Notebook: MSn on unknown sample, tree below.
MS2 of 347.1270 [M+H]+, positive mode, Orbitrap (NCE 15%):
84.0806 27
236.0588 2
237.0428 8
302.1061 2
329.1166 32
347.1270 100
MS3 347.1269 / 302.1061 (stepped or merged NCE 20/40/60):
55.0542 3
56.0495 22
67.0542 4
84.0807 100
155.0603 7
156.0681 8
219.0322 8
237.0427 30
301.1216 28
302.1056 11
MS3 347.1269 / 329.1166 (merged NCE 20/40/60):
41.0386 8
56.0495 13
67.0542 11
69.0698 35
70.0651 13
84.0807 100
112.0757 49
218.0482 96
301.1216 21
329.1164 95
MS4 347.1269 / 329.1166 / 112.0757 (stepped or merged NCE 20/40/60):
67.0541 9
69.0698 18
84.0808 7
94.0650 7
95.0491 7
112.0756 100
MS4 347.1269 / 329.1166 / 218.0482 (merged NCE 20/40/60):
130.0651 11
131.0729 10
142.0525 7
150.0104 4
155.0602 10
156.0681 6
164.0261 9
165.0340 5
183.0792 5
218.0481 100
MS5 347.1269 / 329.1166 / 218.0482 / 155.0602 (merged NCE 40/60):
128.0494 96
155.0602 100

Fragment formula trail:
C17H20ClN4O2+, minus CH3NO gives C16H17ClN3O+
C17H20ClN4O2+, minus H2O gives C17H18ClN4O+, minus C11H8ClN3 gives C6H10NO+
C17H20ClN4O2+, minus H2O gives C17H18ClN4O+, minus C6H9NO gives C11H9ClN3+, minus CH2ClN gives C10H7N2+
1. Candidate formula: C17H19ClN4O2
2. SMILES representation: c1c(C(=O)NC2CCCCNC2=O)nn(-c2ccccc2Cl)c1C
